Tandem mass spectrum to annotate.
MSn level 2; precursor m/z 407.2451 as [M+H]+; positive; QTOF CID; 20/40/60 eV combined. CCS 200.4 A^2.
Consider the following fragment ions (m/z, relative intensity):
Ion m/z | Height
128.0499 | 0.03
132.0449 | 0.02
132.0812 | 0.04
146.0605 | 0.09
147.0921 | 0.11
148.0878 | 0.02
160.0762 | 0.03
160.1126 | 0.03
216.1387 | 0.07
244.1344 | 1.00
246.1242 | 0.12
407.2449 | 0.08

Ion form [M+H]+; neutral M computed as 407.2451 - 1.0073 = 406.2378.
10 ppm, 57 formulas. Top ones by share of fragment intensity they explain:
C21H31FN4O3 -0.5 ppm, 99%
C22H35N2O3P -1.7 ppm, 91%
C23H35ClN2O2 -2.2 ppm, 91%
C24H30N4O2 +2.3 ppm, 99%
C21H34N4O2S -6.0 ppm, 99%
Tie-break: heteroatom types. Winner C24H30N4O2 (+2.3 ppm, RDBE 12); runner-up C21H31FN4O3 needs more element kinds.
Diagnostic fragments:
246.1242 C13H16N3O2+, loss of C11H15N
244.1344 C15H18NO2+, loss of C9H13N3
216.1387 C14H18NO+, loss of C10H13N3O
147.0921 C9H11N2+, loss of C15H20N2O2
146.0605 C9H8NO+, loss of C15H23N3O
132.0812 C9H10N+, loss of C15H21N3O2
128.0499 C9H6N+, loss of C15H25N3O2
Substructure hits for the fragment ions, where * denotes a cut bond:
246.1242 *C(=O)CCC(=O)N1CCN(c2ccccn2)CC1
244.1344 *C(=O)CCC(=O)N1CCCC(C)c2ccccc21
216.1387 *CCC(=O)N1CCCC(C)c2ccccc21
147.0921 *CCN(CC*)c1ccccn1
In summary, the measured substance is C1(C)CCCN(C(=O)CCC(=O)N2CCN(c3ccccn3)CC2)c2ccccc21, of composition C24H30N4O2.
